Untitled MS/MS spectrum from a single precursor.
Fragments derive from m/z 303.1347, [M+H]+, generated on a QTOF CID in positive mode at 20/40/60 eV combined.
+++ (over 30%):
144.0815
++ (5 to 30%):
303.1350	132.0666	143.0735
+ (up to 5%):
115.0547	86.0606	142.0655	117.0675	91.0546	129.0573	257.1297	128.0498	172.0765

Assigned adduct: [M+H]+. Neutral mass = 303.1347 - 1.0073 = 302.1274 Da.
Even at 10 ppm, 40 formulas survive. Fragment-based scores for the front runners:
C16H18N2O4 +2.5 ppm, 89%
C14H15FN6O -5.7 ppm, 90%
C9H15FN8O3 +7.6 ppm, 89%
C16H19ClN4 -7.9 ppm, 86%
C11H16F2N6O2 -9.5 ppm, 87%
Rather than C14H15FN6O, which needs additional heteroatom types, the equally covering C16H18N2O4 is selected (+2.5 ppm, RDBE 9).
Going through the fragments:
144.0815 C10H10N+, loss of C6H9NO4
143.0735 C10H9N+, loss of C6H10NO4
142.0655 C10H8N+, loss of C6H11NO4
132.0666 C5H10NO3+, loss of C11H9NO
115.0547 C9H7+, loss of C7H12N2O4
86.0606 C4H8NO+, loss of C12H11NO3
These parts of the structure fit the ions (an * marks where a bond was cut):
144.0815 *Cc1c[nH]c2cc(C)ccc12
143.0735 *Cc1c[nH]c2cc(C)ccc12
142.0655 *Cc1c[nH]c2cc(C)ccc12
132.0666 *N1CCOC(C(=O)O)C1
Record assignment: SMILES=Cc1ccc2c(CC(=O)N3CCOC(C(=O)O)C3)c[nH]c2c1; formula=C16H18N2O4
